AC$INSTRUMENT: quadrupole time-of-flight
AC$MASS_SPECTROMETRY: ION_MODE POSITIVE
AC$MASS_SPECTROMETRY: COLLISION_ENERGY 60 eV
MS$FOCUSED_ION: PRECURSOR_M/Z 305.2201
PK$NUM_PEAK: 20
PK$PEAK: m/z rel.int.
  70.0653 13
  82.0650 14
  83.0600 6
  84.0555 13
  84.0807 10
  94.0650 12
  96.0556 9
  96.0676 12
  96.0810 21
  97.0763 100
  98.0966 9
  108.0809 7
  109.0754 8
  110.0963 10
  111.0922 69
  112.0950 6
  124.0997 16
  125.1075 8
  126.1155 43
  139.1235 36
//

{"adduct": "[M+H]+", "formula": "C14H24N8", "smiles": "CC1CN(Cc2ncnn2C)CC(C)N1Cc1ncnn1C", "name": "2,6-dimethyl-1,4-bis[(1-methyl-1H-1,2,4-triazol-5-yl)methyl]piperazine"}
